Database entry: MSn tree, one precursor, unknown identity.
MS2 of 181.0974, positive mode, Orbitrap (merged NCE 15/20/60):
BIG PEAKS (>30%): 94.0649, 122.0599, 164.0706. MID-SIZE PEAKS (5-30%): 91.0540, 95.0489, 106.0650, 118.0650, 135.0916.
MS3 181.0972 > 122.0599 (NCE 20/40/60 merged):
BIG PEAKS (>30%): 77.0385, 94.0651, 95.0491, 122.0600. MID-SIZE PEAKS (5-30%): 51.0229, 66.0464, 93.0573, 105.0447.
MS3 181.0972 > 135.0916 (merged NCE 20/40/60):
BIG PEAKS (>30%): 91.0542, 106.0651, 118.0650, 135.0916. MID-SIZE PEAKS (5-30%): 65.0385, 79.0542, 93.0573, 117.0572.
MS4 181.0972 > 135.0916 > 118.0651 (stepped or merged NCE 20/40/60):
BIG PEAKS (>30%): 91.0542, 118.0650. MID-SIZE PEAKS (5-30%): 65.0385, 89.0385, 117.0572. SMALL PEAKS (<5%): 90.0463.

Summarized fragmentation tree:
C9H13N2O2+ -(C2H5NO)-> C7H8NO+
C9H13N2O2+ -(CH2O2)-> C8H11N2+ -(H3N)-> C8H8N+
{"adduct": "[M+H]+", "formula": "C9H12N2O2", "class": "Amino acids, peptides, and analogues", "smiles": "NC(Cc1ccc(N)cc1)C(=O)O", "name": "4-Amino-L-Phenylalanine"}
